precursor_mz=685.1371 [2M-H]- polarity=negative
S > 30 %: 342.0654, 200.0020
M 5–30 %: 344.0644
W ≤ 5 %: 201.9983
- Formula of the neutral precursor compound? C14H17NO7S
- Precursor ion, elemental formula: C28H33N2O14S2-
- Write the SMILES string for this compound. O=C(O)C1(CNS(=O)(=O)c2cccc3c2OCO3)CCOCC1
- Instrument: Bruker timsTOF Pro 2
- Collision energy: 40 eV
- Collision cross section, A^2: 252.1
